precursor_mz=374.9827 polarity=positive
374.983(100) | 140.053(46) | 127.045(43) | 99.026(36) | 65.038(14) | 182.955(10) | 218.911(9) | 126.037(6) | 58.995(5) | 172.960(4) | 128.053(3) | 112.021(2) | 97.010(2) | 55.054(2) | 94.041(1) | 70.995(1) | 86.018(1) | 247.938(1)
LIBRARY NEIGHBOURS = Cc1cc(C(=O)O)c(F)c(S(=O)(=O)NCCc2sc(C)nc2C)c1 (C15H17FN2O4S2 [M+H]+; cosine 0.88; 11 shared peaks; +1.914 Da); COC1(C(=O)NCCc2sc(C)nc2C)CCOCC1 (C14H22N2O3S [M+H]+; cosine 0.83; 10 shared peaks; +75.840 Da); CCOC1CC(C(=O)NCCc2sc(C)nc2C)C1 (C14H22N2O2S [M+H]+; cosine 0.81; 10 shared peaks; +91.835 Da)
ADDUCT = [M+H]+
NEUTRAL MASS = 373.9758
FORMULA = C13H15BrN2O2S2
FRAGMENTS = 140.053 C7H10NS+, 127.045 C6H9NS+, 99.026 C5H7S+
SMILES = Cc1nc(C)c(CCNS(=O)(=O)c2ccc(Br)cc2)s1
INSTRUMENT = Orbitrap ID-X
COLLISION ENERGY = merged NCE 20/30/45/60
